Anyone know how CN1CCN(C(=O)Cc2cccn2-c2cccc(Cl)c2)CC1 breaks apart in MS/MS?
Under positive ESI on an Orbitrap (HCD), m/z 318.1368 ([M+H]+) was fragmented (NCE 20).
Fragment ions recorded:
[101.107,40%](C5H13N2+) [190.042,12%](C11H9ClN+)
[218.037,100%](C12H9ClNO+) [318.137,26%](C17H21ClN3O+)
